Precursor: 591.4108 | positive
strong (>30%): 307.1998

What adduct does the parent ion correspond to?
[2M+Na]+
If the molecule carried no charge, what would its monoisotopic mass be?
284.2100
Provide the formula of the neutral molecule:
C15H28N2O3
Give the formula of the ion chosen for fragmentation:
C30H56N4NaO6+
Rings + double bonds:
3
Which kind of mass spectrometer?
Bruker timsTOF Pro 2
Collision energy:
20 eV
Collision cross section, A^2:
253.3
